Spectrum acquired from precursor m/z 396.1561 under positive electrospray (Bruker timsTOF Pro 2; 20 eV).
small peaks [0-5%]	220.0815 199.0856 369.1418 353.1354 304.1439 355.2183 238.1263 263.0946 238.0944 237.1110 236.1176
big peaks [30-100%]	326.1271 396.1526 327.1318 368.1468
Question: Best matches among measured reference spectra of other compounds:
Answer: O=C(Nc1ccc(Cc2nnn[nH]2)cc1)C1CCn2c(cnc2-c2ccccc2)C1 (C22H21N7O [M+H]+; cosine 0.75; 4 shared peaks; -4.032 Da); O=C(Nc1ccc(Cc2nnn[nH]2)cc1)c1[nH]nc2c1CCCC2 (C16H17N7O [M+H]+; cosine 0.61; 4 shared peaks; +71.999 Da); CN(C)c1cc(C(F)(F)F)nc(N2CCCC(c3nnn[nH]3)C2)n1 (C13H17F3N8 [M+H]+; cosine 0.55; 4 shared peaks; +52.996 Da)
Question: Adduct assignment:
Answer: [M+Na]+
Question: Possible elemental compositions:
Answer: C16H24F5NO3 (-2.0 ppm), C11H22F3N7O4 (-4.4 ppm), C20H19N7O (+4.7 ppm), C10H25F2N9S2 (+7.1 ppm), C13H31N3O5S2 (-9.7 ppm); 71 CHNOPSFCl formulas within 10 ppm
Question: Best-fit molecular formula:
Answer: C20H19N7O
Question: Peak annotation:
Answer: 326.1271 C19H17N3NaO+
Question: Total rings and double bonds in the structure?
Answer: 15
Question: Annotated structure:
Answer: Cc1ccc(-n2nc(C(=O)NC(c3ccccc3)c3nnn[nH]3)cc2C)cc1
Question: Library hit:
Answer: 5-methyl-1-(4-methylphenyl)-N-[phenyl(1H-1,2,3,4-tetrazol-5-yl)methyl]-1H-pyrazole-3-carboxamide
